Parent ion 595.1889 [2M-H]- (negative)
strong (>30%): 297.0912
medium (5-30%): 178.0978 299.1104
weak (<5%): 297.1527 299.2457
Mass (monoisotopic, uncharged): 298.0987
What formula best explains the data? C13H18N2O4S
Which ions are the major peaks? 297.0912 C13H17N2O4S-
How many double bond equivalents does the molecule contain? 6
Which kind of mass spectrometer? Bruker timsTOF Pro 2
Collision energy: 20 eV
CCS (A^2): 238.3
